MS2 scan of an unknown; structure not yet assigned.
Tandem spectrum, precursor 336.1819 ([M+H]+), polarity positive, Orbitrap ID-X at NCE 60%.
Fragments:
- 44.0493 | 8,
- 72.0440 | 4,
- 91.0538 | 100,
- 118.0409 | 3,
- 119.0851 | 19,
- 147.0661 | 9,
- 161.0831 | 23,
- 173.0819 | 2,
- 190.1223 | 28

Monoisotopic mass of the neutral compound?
335.1746
Formula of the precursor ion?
C19H22N5O+
Assign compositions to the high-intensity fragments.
190.1223 C12H16NO+, 119.0851 C9H11+, 91.0538 C7H7+
Assignment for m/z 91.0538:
C7H7+
Single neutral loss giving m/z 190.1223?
C7H6N4
Notable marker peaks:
91.0538 = benzyl/tropylium
Molecular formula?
C19H21N5O
Hydrogen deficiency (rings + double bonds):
12
Substructures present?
amide; benzene ring; pyrazole
Molecular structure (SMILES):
CCC(C(=O)NCCn1ccc(-c2cnccn2)n1)c1ccccc1
